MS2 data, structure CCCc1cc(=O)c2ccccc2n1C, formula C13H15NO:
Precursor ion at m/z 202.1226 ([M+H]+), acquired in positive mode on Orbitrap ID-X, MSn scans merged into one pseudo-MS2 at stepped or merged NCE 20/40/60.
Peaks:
Abundant at m/z 173.083 [C11H11NO+],202.122 [C13H16NO+],131.049,144.081 [C10H10N+],103.054,158.060 [C10H8NO+],77.038 [C6H5+].
Less abundant at m/z 132.057,130.065 [C9H8N+],104.049,95.049,172.076 [C11H10NO+],51.023,115.054,55.018.
Low abundance at m/z 91.054,143.073 [C10H9N+],104.062,78.046.
